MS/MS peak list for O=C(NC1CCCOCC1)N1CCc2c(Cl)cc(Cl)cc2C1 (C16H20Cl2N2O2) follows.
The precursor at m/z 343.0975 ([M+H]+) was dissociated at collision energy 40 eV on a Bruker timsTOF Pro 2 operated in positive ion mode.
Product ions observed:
184.9922	999	C9H7Cl2+
227.9980	959	C10H8Cl2NO+
193.0294	949
173.0603	628
150.0231	577	C9H7Cl+
209.9874	335	C10H6Cl2N+
81.0697	323	C6H9+
202.0189	316	C9H10Cl2N+
149.0153	280	C9H6Cl+
Ion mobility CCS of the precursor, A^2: 181.9
